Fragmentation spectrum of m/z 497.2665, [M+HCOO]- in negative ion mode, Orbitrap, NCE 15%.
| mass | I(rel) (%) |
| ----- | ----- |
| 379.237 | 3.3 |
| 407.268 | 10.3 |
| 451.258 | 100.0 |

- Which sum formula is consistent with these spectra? C27H36N2O4
- What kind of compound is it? Piperidines / Phenylpiperidines
- Canonical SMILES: CCOc1cc(CC(=O)NC(CC(C)C)c2ccccc2N2CCCCC2)ccc1C(=O)O
- Any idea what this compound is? Repaglinide
- Isolated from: Salvia regla
